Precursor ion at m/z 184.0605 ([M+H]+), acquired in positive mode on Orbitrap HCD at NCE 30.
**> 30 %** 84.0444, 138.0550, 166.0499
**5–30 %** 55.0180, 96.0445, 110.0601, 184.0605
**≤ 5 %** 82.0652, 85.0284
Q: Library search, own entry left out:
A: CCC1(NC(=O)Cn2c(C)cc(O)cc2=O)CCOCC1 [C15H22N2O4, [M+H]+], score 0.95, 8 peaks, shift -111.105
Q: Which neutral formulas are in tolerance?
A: C8H9NO4 (+0.4 ppm), C6H11F2NOS (+1.5 ppm)
Q: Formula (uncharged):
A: C8H9NO4
Q: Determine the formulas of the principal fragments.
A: 166.0499 C8H8NO3+, 138.0550 C7H8NO2+, 110.0601 C6H8NO+, 96.0445 C5H6NO+, 84.0444 C4H6NO+
Q: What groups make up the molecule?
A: carboxylic acid; pyridine
Q: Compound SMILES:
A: Cc1cc(O)cc(=O)n1CC(=O)O
